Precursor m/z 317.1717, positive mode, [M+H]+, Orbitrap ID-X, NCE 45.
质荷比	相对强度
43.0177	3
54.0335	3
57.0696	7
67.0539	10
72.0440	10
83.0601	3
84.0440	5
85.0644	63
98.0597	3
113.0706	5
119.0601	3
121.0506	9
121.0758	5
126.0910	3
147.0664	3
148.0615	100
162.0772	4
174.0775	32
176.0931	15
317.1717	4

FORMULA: C15H20N6O2
SMILES: CN(C(=O)C1CCCCO1)C1CN(c2ccc3nncn3n2)C1
